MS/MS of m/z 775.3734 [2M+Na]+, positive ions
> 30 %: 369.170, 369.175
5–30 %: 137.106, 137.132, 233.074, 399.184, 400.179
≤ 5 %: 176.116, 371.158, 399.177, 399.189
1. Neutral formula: C19H25FN4O3
2. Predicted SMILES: Cc1nn(C)c(C)c1C(C)NC(=O)NCCc1cc(F)cc2c1OCOC2
3. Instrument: Bruker timsTOF Pro 2
4. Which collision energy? 60 eV
5. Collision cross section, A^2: 261.1
